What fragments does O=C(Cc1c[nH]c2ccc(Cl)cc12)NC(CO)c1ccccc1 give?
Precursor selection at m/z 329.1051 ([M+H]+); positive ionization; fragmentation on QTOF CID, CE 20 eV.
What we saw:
(103.055,9)|(120.081,19)|(121.065,37)|(138.092,8)|(164.027,100)|(192.022,11)|(209.048,80)|(266.073,3)|(311.094,6)|(329.105,10)
